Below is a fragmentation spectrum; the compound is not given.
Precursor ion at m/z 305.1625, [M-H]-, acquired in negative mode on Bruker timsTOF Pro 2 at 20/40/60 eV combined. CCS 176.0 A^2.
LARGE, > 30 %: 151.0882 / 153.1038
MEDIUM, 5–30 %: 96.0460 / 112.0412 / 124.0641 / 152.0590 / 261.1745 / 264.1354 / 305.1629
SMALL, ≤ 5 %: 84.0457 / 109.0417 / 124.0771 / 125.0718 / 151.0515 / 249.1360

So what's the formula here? C15H22N4O3. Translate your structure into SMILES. CCc1onc(C)c1NC(=O)N1CCCC2C(=O)N(C)CC21.
